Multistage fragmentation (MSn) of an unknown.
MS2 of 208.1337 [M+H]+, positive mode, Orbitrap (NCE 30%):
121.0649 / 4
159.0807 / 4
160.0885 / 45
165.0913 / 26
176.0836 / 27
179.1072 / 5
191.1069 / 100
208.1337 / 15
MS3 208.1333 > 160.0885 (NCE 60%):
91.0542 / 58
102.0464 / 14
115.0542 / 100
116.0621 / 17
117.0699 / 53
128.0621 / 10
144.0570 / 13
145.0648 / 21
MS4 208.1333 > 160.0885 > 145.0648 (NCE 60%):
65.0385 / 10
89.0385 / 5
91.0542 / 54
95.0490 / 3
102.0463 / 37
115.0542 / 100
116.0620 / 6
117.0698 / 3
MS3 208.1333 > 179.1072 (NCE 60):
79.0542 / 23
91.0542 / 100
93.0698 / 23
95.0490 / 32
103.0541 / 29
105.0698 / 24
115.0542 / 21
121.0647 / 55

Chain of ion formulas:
C12H18NO2+ -(CH6NO)-> C11H12O+ -(CH3)-> C10H9O+
C12H18NO2+ -(CH3N)-> C11H15O2+
1. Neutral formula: C12H17NO2
2. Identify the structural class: Organoheterocyclic compounds / Tetrahydroisoquinolines
3. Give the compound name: Salsolidine
4. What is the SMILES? COc1cc2c(cc1OC)C(C)NCC2
5. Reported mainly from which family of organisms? Fabaceae
